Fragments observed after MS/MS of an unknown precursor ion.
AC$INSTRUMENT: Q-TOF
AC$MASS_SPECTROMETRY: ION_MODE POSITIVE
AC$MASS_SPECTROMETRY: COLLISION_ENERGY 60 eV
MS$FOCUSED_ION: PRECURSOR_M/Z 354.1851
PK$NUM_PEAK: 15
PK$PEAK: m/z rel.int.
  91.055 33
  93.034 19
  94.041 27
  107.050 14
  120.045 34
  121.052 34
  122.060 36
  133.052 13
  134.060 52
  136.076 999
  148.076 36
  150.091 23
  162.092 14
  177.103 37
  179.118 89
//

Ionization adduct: [M+H]+
What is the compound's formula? C17H27N3O3S
Any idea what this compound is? N-cyclohexyl-4-(3-hydroxyphenyl)-N-methylpiperazine-1-sulfonamide
What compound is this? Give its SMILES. CN(C1CCCCC1)S(=O)(=O)N1CCN(c2cccc(O)c2)CC1
